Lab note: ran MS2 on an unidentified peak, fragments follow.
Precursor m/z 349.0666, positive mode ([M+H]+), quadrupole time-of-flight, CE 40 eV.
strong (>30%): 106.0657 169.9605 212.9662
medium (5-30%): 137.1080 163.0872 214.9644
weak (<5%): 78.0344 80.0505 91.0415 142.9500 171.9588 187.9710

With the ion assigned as [M+H]+, the free molecule has mass 349.0666 - 1.0073 = 348.0593.
Allowing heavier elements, C15H17BrN4O fits at +2.2 ppm (RDBE 9).
Fragment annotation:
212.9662 C7H6BrN2O+, loss of C8H12N2
169.9605 C6H5BrN+, loss of C9H13N3O
163.0872 C9H11N2O+, loss of C6H7BrN2
137.1080 C8H13N2+, loss of C7H5BrN2O
106.0657 C7H8N+, loss of C8H10BrN3O
80.0505 C5H6N+, loss of C10H12BrN3O
Answer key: 3-(5-bromo-6-methylpyridin-2-yl)-1-methyl-1-[1-(pyridin-2-yl)ethyl]urea (C15H17BrN4O); SMILES CN(C(=O)Nc1ccc(Br)c(C)n1)C(C)c1ccccn1
